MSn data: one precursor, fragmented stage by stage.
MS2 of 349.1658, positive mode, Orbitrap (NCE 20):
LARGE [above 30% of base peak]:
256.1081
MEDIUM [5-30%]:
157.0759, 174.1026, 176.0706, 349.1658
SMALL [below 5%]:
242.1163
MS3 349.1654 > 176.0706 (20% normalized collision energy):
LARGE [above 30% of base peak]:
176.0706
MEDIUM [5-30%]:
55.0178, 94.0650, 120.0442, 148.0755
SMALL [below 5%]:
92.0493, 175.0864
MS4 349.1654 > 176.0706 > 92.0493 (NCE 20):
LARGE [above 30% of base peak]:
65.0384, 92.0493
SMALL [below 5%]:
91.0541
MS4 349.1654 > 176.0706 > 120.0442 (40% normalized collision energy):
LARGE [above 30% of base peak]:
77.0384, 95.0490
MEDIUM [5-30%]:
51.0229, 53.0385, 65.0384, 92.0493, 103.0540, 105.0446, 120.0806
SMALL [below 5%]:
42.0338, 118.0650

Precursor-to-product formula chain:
C20H21N4O2+ -(C10H11N3)-> C10H10NO2+ -(C4H4O2)-> C6H6N+
C20H21N4O2+ -(C10H11N3)-> C10H10NO2+ -(C3H4O)-> C7H6NO+
Adduct	[M+H]+
Formula	C20H20N4O2
Smiles	Cc1[nH]c2ccccc2c1C=NNC(=O)CCC(=O)Nc1ccccc1
